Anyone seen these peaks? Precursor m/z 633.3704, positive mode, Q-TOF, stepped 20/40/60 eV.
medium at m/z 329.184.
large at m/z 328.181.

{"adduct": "[2M+Na]+", "neutral_mass": "305.1903", "formula": "C17H24FN3O"}
